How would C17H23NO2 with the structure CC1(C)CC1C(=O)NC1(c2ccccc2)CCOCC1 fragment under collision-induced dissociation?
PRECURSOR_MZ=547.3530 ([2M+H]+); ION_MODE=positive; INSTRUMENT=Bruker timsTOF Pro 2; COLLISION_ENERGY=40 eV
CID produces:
[114.091] 1000
[148.087] 358
[151.075] 239
[274.180] 849
Collision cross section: 241.8
